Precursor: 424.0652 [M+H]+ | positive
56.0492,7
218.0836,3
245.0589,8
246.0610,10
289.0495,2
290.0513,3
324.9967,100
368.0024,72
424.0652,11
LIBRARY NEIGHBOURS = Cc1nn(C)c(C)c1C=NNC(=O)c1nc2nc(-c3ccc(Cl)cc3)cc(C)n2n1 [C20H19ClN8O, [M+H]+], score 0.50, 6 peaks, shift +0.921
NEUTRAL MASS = 423.0582
FORMULA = C21H18BrN3O2
PRECURSOR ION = C21H19BrN3O2+
FRAGMENTS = 368.0024 C17H11BrN3O2+
SMILES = CCCCn1c(=O)nc2n(-c3cccc(Br)c3)c3ccccc3cc-2c1=O
INSTRUMENT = Orbitrap ID-X
COLLISION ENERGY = 45% (normalized)
